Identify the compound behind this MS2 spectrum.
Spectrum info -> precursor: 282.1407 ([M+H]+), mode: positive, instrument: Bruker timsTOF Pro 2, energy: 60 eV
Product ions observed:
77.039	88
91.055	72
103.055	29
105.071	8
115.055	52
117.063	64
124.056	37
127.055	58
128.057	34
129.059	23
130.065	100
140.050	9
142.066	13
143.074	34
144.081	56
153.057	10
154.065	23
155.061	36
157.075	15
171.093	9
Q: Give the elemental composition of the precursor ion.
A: C17H17FN3+
Q: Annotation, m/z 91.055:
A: C7H7+
Q: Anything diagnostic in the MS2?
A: 77.039 = phenyl
Q: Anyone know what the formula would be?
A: C17H16FN3
Q: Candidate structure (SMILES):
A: Cc1ccc(-c2n[nH]cc2CNc2ccccc2F)cc1
Q: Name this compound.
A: 2-fluoro-N-{[3-(4-methylphenyl)-1H-pyrazol-4-yl]methyl}aniline
